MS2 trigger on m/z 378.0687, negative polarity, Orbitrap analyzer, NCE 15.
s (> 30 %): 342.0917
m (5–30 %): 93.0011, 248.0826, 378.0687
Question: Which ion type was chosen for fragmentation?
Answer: [M+Cl]-
Question: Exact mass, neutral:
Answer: 343.0991
Question: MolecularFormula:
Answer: C17H17N3O3S
Question: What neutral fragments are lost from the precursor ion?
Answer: ClH (hydrogen chloride) to 342.0917
Question: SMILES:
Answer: CS(=O)(=O)CC(=O)NCc1ccc(-n2cnc3ccccc32)cc1
